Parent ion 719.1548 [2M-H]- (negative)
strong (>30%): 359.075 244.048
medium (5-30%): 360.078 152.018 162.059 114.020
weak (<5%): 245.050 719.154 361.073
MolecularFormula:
C14H20N2O5S2
Give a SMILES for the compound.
CC1CCN(S(=O)(=O)c2ccc(C(=O)NC(C)C(=O)O)s2)CC1
MS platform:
Bruker timsTOF Pro 2
Energy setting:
stepped 20/40/60 eV
Collision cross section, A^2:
244.5
